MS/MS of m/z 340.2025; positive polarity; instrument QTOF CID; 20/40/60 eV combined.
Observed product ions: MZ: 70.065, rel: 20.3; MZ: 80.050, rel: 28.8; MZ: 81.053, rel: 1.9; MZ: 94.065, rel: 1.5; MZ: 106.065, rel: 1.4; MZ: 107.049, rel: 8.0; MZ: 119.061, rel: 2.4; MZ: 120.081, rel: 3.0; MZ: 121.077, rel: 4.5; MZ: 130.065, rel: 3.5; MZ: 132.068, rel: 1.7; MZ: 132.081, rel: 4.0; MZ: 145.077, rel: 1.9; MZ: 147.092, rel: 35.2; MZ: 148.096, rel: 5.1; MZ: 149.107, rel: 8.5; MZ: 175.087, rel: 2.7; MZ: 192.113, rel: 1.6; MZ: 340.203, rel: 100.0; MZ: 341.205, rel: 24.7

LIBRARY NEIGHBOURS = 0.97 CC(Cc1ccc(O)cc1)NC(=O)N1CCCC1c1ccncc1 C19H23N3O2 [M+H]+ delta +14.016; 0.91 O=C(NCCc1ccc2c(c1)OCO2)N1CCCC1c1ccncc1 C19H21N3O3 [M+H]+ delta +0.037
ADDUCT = [M+H]+
FORMULA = C20H25N3O2
PRECURSOR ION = C20H26N3O2+
SMILES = CC(CCc1ccc(O)cc1)NC(=O)N1CCCC1c1ccncc1
